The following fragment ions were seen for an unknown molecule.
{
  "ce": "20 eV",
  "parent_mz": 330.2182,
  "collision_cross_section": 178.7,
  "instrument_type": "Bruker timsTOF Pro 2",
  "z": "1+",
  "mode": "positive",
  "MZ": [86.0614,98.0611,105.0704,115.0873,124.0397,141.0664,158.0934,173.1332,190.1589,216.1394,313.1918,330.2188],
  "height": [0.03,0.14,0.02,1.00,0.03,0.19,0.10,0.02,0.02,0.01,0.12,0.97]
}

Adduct [M+H]+ -> M = 330.2182 - 1.0073 = 329.2109 Da
At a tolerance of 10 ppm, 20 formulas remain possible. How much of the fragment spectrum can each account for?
C10H29FN7O2P +1.5 ppm, 69%
C16H28FN3O3 -1.7 ppm, 74%
C19H27N3O2 +1.8 ppm, 83%
C16H31N3O2S -8.4 ppm, 74%
Most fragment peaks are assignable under C19H27N3O2, so it is kept (+1.8 ppm, RDBE 8).
Reading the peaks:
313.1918 C19H25N2O2+, loss of ammonia (H3N)
158.0934 C6H12N3O2+, loss of C13H16
141.0664 C6H9N2O2+, loss of C13H19N
115.0873 C5H11N2O+, loss of C14H17NO
98.0611 C5H8NO+, loss of C14H20N2O
Fragment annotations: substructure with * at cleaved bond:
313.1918 *C(=O)C1CCN(C(=O)NCC2(c3cccc(C)c3)CCCC2)C1
158.0934 *NC(=O)N1CCC(C(N)=O)C1
141.0664 *C(=O)N1CCC(C(N)=O)C1
115.0873 *N1CCC(C(N)=O)C1
The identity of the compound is Cc1cccc(C2(CNC(=O)N3CCC(C(N)=O)C3)CCCC2)c1, formula C19H27N3O2.
